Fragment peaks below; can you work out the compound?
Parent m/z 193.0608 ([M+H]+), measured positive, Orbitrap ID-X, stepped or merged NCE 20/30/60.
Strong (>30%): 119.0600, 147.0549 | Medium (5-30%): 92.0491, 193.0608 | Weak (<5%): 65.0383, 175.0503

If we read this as [M+H]+, the neutral should be 193.0608 - 1.0073 = 192.0535 Da.
For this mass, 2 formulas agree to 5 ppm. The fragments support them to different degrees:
C9H8N2O3 +0.2 ppm, 100%
C7H10F2N2S +1.3 ppm, 10%
Peak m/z 147.0549 is consistent with C8H7N2O+, a subformula of C9H8N2O3 but not of C7H10F2N2S.
Best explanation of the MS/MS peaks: C9H8N2O3 (+0.2 ppm, RDBE 7).
Working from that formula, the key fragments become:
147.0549 C8H7N2O+, loss of formic acid (or H2O + CO) (CH2O2)
119.0600 C7H7N2+, loss of C2H2O3
Substructure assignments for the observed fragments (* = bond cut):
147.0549 *Cn1c(=O)[nH]c2ccccc21
Correct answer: O=C(O)Cn1c(=O)[nH]c2ccccc21 with formula C9H8N2O3
